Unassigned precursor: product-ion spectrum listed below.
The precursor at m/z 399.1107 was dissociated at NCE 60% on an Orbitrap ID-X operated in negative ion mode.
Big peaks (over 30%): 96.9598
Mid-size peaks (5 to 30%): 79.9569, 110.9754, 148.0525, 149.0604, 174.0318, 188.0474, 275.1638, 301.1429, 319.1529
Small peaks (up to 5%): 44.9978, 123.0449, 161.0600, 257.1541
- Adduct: [M-H]-
- Neutral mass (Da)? 400.1192
- PRECURSOR_FORMULA: C18H23O8S-
- MS2 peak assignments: 319.1529 C18H23O5-; 301.1429 C18H21O4-; 275.1638 C17H23O3-; 96.9598 HO4S-; 79.9569 O3S-
- Note: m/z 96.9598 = HO4S-
- Which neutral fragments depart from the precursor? O3S (sulfur trioxide) to 319.1529
- Key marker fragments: 96.9598 = hydrogen sulfate, 79.9569 = SO3 radical anion
- Molecular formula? C18H24O8S
- double_bond_equivalents: 7
- What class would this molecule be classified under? Organic sulfuric acids and derivatives
- Present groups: lactone; phenol; alcohol; sulfate ester; benzene ring
- Deduced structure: C1(=O)OC(C)CCCC(O)CCCC=Cc2cc(OS(=O)(=O)O)cc(O)c21
